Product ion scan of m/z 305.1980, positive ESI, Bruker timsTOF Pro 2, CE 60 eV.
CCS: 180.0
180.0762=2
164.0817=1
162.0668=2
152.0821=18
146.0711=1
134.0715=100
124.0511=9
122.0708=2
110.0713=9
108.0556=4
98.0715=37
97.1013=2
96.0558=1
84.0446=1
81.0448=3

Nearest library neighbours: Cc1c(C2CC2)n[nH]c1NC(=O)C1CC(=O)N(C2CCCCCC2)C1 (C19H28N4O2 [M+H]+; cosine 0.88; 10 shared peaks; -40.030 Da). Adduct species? [M+H]+. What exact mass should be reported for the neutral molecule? 304.1899. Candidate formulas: C16H24N4O2 (+2.6 ppm), C11H24F4N4O (+6.9 ppm), C13H28N4O2S (-8.5 ppm); 12 CHNOPSFCl formulas within 10 ppm. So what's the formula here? C16H24N4O2. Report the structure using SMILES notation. Cc1cc(NC(=O)C2CC(=O)N(C3CCCCCC3)C2)[nH]n1.
